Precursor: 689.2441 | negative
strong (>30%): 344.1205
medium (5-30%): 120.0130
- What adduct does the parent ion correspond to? [2M-H]-
- So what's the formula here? C16H19N5O2S
- What's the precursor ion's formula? C32H37N10O4S2-
- Canonical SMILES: c1(N2CC(NS(C)(=O)=O)C2)nc(-c2cccnc2)nc2c1CCC2
- Which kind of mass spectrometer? Bruker timsTOF Pro 2
- Energy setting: 40 eV
- CCS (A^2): 248.7
